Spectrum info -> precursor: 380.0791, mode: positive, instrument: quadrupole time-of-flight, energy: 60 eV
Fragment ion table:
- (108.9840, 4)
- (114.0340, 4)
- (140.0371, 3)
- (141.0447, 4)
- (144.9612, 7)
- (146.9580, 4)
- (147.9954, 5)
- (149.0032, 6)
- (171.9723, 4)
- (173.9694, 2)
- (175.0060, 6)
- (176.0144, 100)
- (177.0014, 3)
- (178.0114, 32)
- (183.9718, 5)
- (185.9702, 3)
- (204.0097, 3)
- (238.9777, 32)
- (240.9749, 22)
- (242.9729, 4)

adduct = [M+H]+
neutral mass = 379.0715
formula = C15H15Cl2N7O
smiles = CCCC(NC(=O)c1ccn(-c2ccc(Cl)cc2Cl)n1)c1nnn[nH]1
